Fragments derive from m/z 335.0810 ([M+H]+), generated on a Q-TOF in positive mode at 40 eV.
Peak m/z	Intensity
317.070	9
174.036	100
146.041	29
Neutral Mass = 334.0729
Formula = C17H10F4N2O
Fragments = 317.070 C17H9F4N2+, 174.036 C10H5FNO+, 146.041 C9H5FN+
Neutral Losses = H2O (water) to 317.070
Smiles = O=C(Nc1ccc(C(F)(F)F)cc1)c1cc(F)cc2cccnc12
